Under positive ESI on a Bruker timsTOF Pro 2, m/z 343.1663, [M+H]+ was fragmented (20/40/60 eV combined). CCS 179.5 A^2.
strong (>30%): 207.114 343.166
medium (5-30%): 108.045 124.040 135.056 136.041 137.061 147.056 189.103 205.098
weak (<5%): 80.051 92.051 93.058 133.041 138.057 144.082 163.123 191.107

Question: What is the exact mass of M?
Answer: 342.1580
Question: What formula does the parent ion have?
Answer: C19H23N2O4+
Question: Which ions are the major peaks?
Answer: 207.114 C11H15N2O2+, 189.103 C11H13N2O+, 136.041 C7H6NO2+, 135.056 C7H7N2O+, 108.045 C6H6NO+
Question: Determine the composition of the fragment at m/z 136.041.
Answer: C7H6NO2+
Question: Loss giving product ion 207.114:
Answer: C8H8O2
Question: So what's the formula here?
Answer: C19H22N2O4
Question: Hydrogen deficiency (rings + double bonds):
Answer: 10
Question: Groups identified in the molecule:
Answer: carboxylic acid; methoxy; tertiary amine; benzene ring; pyridine
Question: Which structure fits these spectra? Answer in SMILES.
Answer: COc1ccc2c(c1)OC(C)(C)CN(Cc1ncccc1C(=O)O)C2
